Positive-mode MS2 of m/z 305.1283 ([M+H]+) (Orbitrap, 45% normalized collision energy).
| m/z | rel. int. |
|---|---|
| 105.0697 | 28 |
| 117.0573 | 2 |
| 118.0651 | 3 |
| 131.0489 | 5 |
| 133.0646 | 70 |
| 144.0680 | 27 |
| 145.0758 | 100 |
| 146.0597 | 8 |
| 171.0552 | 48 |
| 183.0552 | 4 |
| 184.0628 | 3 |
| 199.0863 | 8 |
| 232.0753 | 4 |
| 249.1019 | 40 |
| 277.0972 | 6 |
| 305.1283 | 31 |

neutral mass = 304.1212
formula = C19H16N2O2
precursor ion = C19H17N2O2+
fragments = 249.1019 C16H13N2O+, 199.0863 C12H11N2O+, 171.0552 C10H7N2O+, 146.0597 C9H8NO+, 145.0758 C9H9N2+, 144.0680 C9H8N2+, 133.0646 C9H9O+, 105.0697 C8H9+
smiles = O=C(Nc1cnc2ccccc2c1)C1CCOc2ccccc21
